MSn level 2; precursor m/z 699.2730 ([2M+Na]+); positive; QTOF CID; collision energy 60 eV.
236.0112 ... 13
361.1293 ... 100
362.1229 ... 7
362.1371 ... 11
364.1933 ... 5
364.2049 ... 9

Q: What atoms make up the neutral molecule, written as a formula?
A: C15H22N4O3S
Q: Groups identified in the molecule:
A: sulfonamide; urea; pyridine; pyrrolidine
Q: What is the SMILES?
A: O=S(=O)(NC)c1ccc(NC(=O)N2CCC3CCCCC32)nc1
